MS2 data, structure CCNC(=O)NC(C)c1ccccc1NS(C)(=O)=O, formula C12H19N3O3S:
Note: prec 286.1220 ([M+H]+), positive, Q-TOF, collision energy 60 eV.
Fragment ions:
- high (> 30 %): 91.055 [C7H7+] 118.066 [C8H8N+] 119.073 [C8H9N+]
- mid (5–30 %): 104.051 117.058 [C8H7N+]
